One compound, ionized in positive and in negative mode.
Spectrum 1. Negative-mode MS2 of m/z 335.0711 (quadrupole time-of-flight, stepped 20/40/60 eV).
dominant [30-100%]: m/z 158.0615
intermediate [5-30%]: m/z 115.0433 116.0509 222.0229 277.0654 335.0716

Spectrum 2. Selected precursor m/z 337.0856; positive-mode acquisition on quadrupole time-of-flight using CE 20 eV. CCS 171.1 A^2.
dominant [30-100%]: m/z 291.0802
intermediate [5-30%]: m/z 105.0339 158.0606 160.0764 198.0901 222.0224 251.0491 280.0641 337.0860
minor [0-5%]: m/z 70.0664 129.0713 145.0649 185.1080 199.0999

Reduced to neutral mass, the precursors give 336.0784 from 335.0711 as [M-H]-, 336.0783 from 337.0856 as [M+H]+.
Q: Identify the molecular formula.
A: C15H16N2O5S
Q: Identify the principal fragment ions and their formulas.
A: from the [M-H]- precursor, 277.0654 C13H13N2O3S-; 222.0229 C10H8NO3S-; 158.0615 C10H8NO-; 116.0509 C8H6N-; 115.0433 C8H5N-
Q: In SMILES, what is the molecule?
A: c1(-c2ccccc2)oc(C)nc1S(=O)(=O)N(CC=C)CC(=O)O
